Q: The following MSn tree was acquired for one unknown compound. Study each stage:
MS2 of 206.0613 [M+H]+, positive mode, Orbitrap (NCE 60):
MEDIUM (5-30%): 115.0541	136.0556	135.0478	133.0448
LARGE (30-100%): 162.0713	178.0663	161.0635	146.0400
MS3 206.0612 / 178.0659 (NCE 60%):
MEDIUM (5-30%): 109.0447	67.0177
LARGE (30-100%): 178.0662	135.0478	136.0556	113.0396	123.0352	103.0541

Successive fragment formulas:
C11H9FNO2+, minus CO gives C10H9FNO+
Question: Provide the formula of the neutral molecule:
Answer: C11H8FNO2
Question: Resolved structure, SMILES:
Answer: Cc1cc(C(=O)O)c2ccc(F)cc2n1
